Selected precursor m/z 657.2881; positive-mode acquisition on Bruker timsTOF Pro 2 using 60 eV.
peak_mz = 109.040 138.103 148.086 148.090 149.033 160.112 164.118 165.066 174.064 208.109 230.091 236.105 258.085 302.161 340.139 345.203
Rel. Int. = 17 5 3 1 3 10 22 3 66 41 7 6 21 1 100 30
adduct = [2M+Na]+
formula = C15H19N5O3
smiles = CC1OCCN(C(=O)c2cn(C)cn2)C1c1nc(C2CC2)no1
name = (2R,3S)-3-(3-cyclopropyl-1,2,4-oxadiazol-5-yl)-2-methyl-4-(1-methyl-1H-imidazole-4-carbonyl)morpholine
